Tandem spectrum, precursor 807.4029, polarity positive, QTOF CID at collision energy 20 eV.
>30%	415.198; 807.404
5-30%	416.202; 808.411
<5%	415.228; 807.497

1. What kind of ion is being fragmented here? [2M+Na]+
2. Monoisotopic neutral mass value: 392.2073
3. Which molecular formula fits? C20H24N8O
